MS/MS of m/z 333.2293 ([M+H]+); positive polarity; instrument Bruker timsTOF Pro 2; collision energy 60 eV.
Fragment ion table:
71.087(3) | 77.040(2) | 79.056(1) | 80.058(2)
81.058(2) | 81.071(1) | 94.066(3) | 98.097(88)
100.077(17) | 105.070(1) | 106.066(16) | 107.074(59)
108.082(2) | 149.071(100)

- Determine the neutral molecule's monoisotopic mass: 332.2212
- Precursor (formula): C18H29N4O2+
- Major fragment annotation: 149.071 C8H9N2O+, 107.074 C7H9N+, 106.066 C7H8N+, 100.077 C5H10NO+, 98.097 C6H12N+
- Any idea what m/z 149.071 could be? C8H9N2O+
- Which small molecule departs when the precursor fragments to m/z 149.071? C10H20N2O
- Motif-indicating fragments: 100.077 = methylene-morpholinium
- Molecular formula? C18H28N4O2
- Rings/DBs: 7
- Functional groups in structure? tertiary amine; urea; pyridine; piperidine; morpholine
- Structure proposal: c1ncc(C)cc1CNC(=O)N1CCC(CN2CCOCC2)CC1
